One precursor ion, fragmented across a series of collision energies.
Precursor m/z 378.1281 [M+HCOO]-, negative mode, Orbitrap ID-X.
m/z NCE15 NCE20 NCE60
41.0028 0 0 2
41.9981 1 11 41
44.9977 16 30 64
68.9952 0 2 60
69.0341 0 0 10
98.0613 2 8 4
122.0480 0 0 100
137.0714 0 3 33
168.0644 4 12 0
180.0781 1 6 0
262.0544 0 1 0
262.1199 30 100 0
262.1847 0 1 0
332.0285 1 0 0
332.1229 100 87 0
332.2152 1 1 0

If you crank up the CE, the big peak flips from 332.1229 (C14H17F3N3O3-) to 122.0480 (C6H6N2O-).
Q: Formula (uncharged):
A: C14H18F3N3O3
Q: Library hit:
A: 4-hydroxy-N-(2-methoxy-5-methylpyridin-3-yl)-4-(trifluoromethyl)piperidine-1-carboxamide
Q: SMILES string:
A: COc1ncc(C)cc1NC(=O)N1CCC(O)(C(F)(F)F)CC1
